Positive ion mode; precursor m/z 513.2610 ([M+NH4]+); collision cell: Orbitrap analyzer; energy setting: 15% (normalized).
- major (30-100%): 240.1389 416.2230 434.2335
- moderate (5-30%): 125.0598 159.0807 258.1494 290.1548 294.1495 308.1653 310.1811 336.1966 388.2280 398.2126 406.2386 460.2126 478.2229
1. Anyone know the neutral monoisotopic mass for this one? 495.2257
2. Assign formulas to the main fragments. 478.2229 C28H32NO6+, 434.2335 C27H32NO4+, 416.2230 C27H30NO3+
3. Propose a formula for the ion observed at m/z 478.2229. C28H32NO6+
4. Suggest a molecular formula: C28H33NO7
5. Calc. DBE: 13
6. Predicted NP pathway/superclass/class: Alkaloids / Pseudoalkaloids / Cytochalasan alkaloids
7. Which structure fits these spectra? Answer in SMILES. CC1CC=CC2C3OC3(C)C(C)C3C(Cc4ccccc4)NC(=O)C23OC(=O)OC=CC(C)(O)C1=O
8. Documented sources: Mariannaea elegans, Aspergillus flavipes and 4 more
